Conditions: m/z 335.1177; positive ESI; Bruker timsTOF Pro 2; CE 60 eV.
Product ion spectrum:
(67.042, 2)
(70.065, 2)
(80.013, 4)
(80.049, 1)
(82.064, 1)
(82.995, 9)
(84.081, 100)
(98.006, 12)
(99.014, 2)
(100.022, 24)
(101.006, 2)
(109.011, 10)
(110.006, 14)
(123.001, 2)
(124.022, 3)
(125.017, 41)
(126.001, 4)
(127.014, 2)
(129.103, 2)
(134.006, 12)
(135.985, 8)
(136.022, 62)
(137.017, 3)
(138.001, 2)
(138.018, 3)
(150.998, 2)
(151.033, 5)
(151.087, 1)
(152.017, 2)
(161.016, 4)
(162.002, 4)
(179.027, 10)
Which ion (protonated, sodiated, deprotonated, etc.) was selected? [M+H]+
Which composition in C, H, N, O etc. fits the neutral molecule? C15H18N4O3S
Suggested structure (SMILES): O=C(CCc1nc(-c2ccsc2)no1)NC1CCCCNC1=O
Title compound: N-(2-oxoazepan-3-yl)-3-[3-(thiophen-3-yl)-1,2,4-oxadiazol-5-yl]propanamide
